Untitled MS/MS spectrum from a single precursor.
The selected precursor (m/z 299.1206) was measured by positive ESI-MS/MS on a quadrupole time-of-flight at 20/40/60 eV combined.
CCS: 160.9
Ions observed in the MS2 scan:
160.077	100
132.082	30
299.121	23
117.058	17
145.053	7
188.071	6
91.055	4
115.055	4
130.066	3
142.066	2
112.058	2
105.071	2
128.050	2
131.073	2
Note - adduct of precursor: [M+H]+
Which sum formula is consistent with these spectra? C14H16F2N2O3
Tentative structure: CN1C(=O)CC(C(=O)NCC(F)(F)CO)c2ccccc21
Compound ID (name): N-(2,2-difluoro-3-hydroxypropyl)-1-methyl-2-oxo-1,2,3,4-tetrahydroquinoline-4-carboxamide
